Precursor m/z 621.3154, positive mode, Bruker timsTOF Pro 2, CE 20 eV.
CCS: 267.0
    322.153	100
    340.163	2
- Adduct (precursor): [2M+Na]+
- Top-ranked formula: C17H21N3O2
